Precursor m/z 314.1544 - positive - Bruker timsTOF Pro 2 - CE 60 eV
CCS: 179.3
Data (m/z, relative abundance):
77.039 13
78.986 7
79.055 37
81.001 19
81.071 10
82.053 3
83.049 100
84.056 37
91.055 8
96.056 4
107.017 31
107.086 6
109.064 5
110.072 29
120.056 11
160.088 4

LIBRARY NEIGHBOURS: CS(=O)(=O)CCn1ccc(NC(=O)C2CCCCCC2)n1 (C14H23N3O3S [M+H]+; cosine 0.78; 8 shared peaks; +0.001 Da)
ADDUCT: [M+H]+
CANDIDATE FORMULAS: C13H28ClNO3S (-2.3 ppm), C14H23N3O3S (+3.5 ppm), C14H23F4NS (-5.1 ppm), C9H24ClN7OS (+6.3 ppm); 33 CHNOPSFCl formulas within 10 ppm
FORMULA: C14H23N3O3S
SMILES: CS(=O)(=O)CCn1ccc(NC(=O)CCC2CCCC2)n1
NAME: 3-cyclopentyl-N-[1-(2-methanesulfonylethyl)-1H-pyrazol-3-yl]propanamide
